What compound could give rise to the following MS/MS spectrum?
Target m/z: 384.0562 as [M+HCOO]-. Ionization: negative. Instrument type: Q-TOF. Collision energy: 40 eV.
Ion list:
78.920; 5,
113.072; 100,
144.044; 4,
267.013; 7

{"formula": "C14H18BrN3O2", "smiles": "CC(NC(=O)N1CCNC(=O)CC1)c1ccccc1Br"}
